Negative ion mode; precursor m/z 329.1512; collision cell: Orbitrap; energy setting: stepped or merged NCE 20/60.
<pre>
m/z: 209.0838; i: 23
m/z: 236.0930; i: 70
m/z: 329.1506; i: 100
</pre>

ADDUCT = [M-H]-
FORMULA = C19H18N6
GROUPS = benzene ring; pyridine; pyrazole; pyrimidine
SMILES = Cc1ccc(-n2ncc3c(NCc4ccccn4)ncnc32)cc1C
